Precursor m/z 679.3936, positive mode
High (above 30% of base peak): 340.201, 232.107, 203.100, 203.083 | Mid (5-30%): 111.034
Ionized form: [2M+H]+. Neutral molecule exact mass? 339.1947. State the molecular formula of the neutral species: C20H25N3O2. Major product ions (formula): 340.201 C20H26N3O2+, 232.107 C12H14N3O2+, 203.083 C11H11N2O2+. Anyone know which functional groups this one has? amide, lactam, aniline nitrogen, benzene ring. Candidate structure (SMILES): CC1C(=O)Nc2cc(C(=O)N3CC(C4CC4)C3C3CC3)ccc2N1C. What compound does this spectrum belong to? 7-(2,3-dicyclopropylazetidine-1-carbonyl)-3,4-dimethyl-1,2,3,4-tetrahydroquinoxalin-2-one. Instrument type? Bruker timsTOF Pro 2. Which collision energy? 20/40/60 eV combined. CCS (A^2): 276.8.
